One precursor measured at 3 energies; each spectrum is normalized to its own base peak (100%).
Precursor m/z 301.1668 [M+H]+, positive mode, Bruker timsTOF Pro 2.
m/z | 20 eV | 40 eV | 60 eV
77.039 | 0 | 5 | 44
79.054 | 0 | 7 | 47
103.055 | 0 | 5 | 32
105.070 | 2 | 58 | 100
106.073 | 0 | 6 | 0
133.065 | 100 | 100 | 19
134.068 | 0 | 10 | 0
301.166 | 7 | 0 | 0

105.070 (C8H9+) becomes the base peak at high energy, while 133.065 (C9H9O+) holds that role at low energy.
Q: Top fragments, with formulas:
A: 133.065 C9H9O+; 105.070 C8H9+; 103.055 C8H7+; 77.039 C6H5+
Q: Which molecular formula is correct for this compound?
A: C16H20N4O2
Q: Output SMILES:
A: c1cc(C)cc(C)c1C(=O)N1CCC(c2nnc(N)o2)CC1
Q: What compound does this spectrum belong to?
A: 5-[1-(2,4-dimethylbenzoyl)piperidin-4-yl]-1,3,4-oxadiazol-2-amine
